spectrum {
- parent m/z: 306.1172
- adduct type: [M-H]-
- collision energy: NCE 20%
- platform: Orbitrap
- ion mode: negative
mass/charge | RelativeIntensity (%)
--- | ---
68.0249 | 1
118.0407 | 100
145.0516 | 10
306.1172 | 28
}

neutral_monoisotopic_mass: 307.1245
What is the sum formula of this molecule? C14H15F2N5O
What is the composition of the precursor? C14H14F2N5O-
Single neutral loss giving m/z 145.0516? C7H9F2NO
What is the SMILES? O=C(NC1CCC(F)(F)CC1)c1cccnc1-n1cncn1
